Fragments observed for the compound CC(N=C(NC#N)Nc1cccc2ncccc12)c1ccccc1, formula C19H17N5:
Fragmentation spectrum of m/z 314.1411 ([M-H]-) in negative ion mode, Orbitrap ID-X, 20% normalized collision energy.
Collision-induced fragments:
41.0140 83
143.0608 52
170.0717 6
314.1396 100
